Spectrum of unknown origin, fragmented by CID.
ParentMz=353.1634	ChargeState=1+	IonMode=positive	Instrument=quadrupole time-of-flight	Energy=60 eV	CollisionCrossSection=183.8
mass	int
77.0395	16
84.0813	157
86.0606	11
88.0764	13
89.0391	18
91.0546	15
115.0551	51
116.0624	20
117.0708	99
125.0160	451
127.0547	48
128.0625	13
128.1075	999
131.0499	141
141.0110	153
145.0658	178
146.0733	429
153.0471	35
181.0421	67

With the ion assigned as [M+H]+, the free molecule has mass 353.1634 - 1.0073 = 352.1561.
My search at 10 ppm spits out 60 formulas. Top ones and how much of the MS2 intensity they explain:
C18H25ClN2O3 +2.1 ppm, 100%
C17H25N2O4P +2.6 ppm, 100%
C16H21FN4O4 +4.1 ppm, 100%
C16H22ClFN6 -4.9 ppm, 100%
C21H21FN2O2 -7.3 ppm, 100%
Fragment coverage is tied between C18H25ClN2O3 and C17H25N2O4P; the assignment is C18H25ClN2O3 (+2.1 ppm, RDBE 7).
Product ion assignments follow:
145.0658 C10H9O+, loss of C8H17ClN2O2
141.0110 C7H6ClO+, loss of C11H20N2O2
131.0499 C9H7O+, loss of C9H19ClN2O2
128.1075 C7H14NO+, loss of C11H12ClNO2
125.0160 C7H6Cl+, loss of C11H20N2O3; chlorobenzyl
117.0708 C9H9+, loss of C9H17ClN2O3
84.0813 C5H10N+, loss of C13H16ClNO3
Fragments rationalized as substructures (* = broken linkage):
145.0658 *c1ccc2c(c1)OCCCC2*
141.0110 *COc1cc(Cl)ccc1*
128.1075 *C(C)(C)N1CCOCC1
These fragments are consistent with N-(8-chloro-2,3,4,5-tetrahydro-1-benzoxepin-5-yl)-2-methyl-2-(morpholin-4-yl)propanamide, C18H25ClN2O3 (CC(C)(C(=O)NC1CCCOc2cc(Cl)ccc21)N1CCOCC1).
